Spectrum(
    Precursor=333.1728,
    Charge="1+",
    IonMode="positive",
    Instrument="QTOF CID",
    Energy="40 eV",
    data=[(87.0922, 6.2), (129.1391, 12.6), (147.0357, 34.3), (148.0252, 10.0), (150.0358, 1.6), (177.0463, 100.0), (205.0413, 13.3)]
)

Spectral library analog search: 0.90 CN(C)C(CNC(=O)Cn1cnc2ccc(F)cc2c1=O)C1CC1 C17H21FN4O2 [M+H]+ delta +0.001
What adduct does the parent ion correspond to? [M+H]+
Formula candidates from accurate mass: C18H25N2O2P (+0.5 ppm), C17H21FN4O2 (+2.0 ppm), C10H26FN4O5P (+9.1 ppm); 40 CHNOPSFCl formulas within 10 ppm
Elemental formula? C17H21FN4O2
Top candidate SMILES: C(C(=O)N1CCN(C(C)C)CC1)n1cnc2ccc(F)cc2c1=O
